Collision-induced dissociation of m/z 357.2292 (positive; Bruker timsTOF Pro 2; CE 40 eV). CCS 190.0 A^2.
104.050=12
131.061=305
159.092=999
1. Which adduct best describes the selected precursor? [M+H]+
2. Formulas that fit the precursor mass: C15H31F3N4S (-0.6 ppm), C20H28N4O2 (+2.0 ppm), C10H26F2N10O2 (+3.1 ppm), C19H32O6 (+5.7 ppm); 35 CHNOPSFCl formulas within 10 ppm
3. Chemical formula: C20H28N4O2
4. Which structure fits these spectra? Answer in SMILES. CCn1nc(CN2CCCC(C(=O)N3CCOCC3)C2)c2ccccc21
5. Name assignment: 1-ethyl-3-{[3-(morpholine-4-carbonyl)piperidin-1-yl]methyl}-1H-indazole
